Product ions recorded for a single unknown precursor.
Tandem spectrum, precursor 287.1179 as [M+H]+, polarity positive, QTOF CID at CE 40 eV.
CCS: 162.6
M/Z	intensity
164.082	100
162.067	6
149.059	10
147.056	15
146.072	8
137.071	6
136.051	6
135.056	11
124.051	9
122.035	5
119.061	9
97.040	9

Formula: C11H18N4O3S
Smiles: CCCOc1nccnc1N1CCC(S(N)(=O)=O)C1
